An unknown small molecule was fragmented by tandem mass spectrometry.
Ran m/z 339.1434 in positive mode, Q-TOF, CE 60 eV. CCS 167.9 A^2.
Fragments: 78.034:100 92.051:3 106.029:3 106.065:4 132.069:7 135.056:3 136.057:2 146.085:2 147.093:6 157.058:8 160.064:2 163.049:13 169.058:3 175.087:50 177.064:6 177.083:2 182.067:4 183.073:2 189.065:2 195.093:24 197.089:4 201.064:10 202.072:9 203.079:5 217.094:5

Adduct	[M+H]+
Neutral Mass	338.1354
Formula	C16H17F3N4O
Smiles	Cn1cc(C(F)(F)F)nc1C1CCCN(C(=O)c2ccccn2)C1
